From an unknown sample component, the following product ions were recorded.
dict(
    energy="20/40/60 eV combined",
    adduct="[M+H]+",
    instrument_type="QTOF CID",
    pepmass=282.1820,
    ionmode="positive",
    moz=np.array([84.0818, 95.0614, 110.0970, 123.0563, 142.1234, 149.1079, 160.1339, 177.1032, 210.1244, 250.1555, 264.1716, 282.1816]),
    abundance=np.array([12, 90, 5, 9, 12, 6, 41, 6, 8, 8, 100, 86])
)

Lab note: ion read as [M+H]+, so M = 282.1820 - 1.0073 = 281.1747 Da.
Entry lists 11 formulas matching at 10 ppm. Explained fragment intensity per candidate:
C11H24FN3O4 -1.3 ppm, 55%
C14H23N3O3 +2.8 ppm, 100%
C9H24ClN7O +5.8 ppm, 49%
C12H20FN7 -6.0 ppm, 38%
C8H24N7O2P +6.5 ppm, 67%
Preferred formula C14H23N3O3 -- +2.8 ppm, RDBE 5, strongest fragment support.
Main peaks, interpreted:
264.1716 C14H22N3O2+, loss of water (H2O)
250.1555 C13H20N3O2+, loss of methanol (CH4O)
210.1244 C10H16N3O2+, loss of C4H8O
177.1032 C10H13N2O+, loss of C4H11NO2
160.1339 C8H18NO2+, loss of C6H6N2O
142.1234 C8H16NO+, loss of C6H8N2O2
123.0563 C6H7N2O+, loss of C8H17NO2
95.0614 C5H7N2+, loss of C9H17NO3
84.0818 C5H10N+, loss of C9H14N2O3
Substructure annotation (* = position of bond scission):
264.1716 *C(COC)CN(CC(*)(C)C)C(=O)Cc1cc(C)[nH]n1
250.1555 *CC1CN(C(=O)Cc2cc(C)[nH]n2)CC(C)(C)O1
160.1339 *N1CC(COC)OC(C)(C)C1
123.0563 *C(=O)Cc1cc(C)[nH]n1
The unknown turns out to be 1-[6-(methoxymethyl)-2,2-dimethylmorpholin-4-yl]-2-(5-methyl-1H-pyrazol-3-yl)ethan-1-one; its formula is C14H23N3O3 and its SMILES is COCC1CN(C(=O)Cc2cc(C)[nH]n2)CC(C)(C)O1.
